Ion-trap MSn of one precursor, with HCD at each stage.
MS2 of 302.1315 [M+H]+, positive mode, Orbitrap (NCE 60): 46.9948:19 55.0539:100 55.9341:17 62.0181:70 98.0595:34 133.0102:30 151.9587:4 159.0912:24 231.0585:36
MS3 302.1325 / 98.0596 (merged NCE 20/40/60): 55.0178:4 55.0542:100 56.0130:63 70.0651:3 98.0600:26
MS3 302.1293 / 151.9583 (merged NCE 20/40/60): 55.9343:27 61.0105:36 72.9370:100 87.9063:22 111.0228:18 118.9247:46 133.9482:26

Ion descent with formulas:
C16H20N3OS+, minus C11H12N2S gives C5H8NO+
Q: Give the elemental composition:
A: C16H19N3OS
Q: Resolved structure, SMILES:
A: CN(C)c1nc(-c2ccccc2)c(C(=O)N2CCCC2)s1
